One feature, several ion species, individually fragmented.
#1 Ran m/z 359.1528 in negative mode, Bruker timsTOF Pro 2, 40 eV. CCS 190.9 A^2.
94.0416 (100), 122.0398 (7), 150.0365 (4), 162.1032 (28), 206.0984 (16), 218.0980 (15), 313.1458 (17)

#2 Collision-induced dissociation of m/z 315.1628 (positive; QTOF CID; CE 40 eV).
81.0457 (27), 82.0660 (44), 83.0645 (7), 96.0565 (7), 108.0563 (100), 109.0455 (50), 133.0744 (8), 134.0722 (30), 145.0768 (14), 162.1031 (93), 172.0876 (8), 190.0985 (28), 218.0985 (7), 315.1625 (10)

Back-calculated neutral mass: 314.1546 from 359.1528 as [M+HCOO]-, 314.1555 from 315.1628 as [M+H]+.
1. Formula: C17H19FN4O
2. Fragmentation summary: from the [M+HCOO]- precursor, 313.1458 C17H18FN4O-; 206.0984 C12H13FNO-; 162.1032 C9H12N3-; 122.0398 C7H5FN-; 94.0416 C4H4N3-
3. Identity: N-[(3-fluorophenyl)methyl]-1-(pyrazin-2-yl)piperidine-4-carboxamide
4. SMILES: C1CN(c2cnccn2)CCC1C(=O)NCc1cccc(F)c1
